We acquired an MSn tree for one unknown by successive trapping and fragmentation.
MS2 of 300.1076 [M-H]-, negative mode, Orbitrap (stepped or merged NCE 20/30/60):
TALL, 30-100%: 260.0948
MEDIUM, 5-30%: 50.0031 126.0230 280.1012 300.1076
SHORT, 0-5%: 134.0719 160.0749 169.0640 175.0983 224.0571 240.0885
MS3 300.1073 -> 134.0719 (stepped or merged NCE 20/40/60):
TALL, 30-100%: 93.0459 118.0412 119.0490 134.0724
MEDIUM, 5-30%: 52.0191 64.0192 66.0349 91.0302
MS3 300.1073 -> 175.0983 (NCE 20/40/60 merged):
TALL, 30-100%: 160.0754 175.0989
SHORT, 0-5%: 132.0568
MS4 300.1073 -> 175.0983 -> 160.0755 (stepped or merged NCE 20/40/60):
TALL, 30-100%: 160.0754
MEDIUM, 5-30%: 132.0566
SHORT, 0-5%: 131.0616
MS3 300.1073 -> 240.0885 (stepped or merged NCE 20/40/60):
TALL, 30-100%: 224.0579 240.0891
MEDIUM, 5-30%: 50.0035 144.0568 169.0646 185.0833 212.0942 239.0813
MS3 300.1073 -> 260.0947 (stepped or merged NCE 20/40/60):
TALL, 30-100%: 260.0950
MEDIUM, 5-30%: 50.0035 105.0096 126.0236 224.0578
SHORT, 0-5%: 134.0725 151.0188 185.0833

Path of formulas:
C12H13F3N5O- -(C3H2F3NO)-> C9H11N4- -(CH3)-> C8H8N4-
C12H13F3N5O- -(F3H3)-> C12H10N5O-
C12H13F3N5O- -(F2H2)-> C12H11FN5O-
Formula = C12H14F3N5O
Smiles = Cc1nn(C)c(C)c1-c1cc(C(=O)NCC(F)(F)F)[nH]n1
